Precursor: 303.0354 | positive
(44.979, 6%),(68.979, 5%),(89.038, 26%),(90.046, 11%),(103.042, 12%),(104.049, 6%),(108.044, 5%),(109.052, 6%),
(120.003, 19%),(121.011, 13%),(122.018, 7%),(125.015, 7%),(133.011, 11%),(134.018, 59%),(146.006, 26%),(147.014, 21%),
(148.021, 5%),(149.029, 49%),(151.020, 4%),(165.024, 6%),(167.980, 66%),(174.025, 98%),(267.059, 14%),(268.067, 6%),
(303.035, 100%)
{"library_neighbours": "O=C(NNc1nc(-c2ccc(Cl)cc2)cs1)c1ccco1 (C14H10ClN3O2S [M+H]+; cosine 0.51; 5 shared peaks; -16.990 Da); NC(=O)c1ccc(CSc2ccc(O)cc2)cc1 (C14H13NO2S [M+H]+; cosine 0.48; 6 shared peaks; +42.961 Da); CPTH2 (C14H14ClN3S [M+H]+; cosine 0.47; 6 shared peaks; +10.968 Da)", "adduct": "[M+H]+", "candidate_formulas": "C9H10ClF3N2O4 (0.0 ppm), C15H11ClN2OS (+0.2 ppm), C9H12F2O7S (+3.1 ppm); 31 CHNOPSFCl formulas within 5 ppm", "formula": "C15H11ClN2OS", "smiles": "c1cc(O)ccc1Nc1nc(-c2ccc(Cl)cc2)cs1", "name": "SKI II", "instrument": "Orbitrap ID-X, MSn scans merged into one pseudo-MS2", "collision_energy": "stepped or merged NCE 20/40/60"}
